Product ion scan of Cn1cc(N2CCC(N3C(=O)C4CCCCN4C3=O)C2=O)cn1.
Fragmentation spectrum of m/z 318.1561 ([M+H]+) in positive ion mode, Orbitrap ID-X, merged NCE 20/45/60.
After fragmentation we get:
{"moz": [318.1561, 207.0878, 165.1023, 164.0818, 136.0869, 128.0705, 112.0755, 110.0712, 108.0555, 96.0443, 95.0603, 84.0806, 83.0602, 82.0286, 56.0494, 42.0338],
 "relInt": [100, 5, 3, 22, 5, 5, 4, 66, 3, 2, 4, 21, 3, 3, 3, 7],
 "annotation": ["C15H20N5O3+", "C9H11N4O2+", "C9H13N2O+", "C8H10N3O+", "C7H10N3+", "C6H10NO2+", "C6H10NO+", "C5H8N3+", "C5H6N3+", "C5H6NO+", "C5H7N2+", "C5H10N+", "C4H7N2+", "C4H4NO+", "C3H6N+", "C2H4N+"]}
